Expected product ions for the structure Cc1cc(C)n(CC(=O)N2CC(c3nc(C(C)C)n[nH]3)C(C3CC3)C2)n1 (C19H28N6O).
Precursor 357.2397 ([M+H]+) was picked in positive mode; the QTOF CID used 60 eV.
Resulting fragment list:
79.054	5 C6H7+
80.050	4 C5H6N+
82.065	11 C5H8N+
94.065	3 C6H8N+
109.076	100 C6H9N2+
112.087	8 C5H10N3+
122.097	6 C8H12N+
125.095	3
137.071	4 C7H9N2O+
138.103	6 C7H12N3+
150.103	9 C8H12N3+
162.103	5 C9H12N3+
164.119	3 C9H14N3+
176.116	5
192.150	11 C11H18N3+
203.129	3 C11H15N4+
